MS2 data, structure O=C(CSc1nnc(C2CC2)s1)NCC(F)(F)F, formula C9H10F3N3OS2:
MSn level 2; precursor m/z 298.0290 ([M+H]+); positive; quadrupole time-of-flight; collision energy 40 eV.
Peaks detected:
Tall | 95.0608 69.0338 123.0553
Medium | 68.0499 100.0371 199.0005 172.0042 127.0327
Short | 112.0369 140.0327 171.0053 144.0093
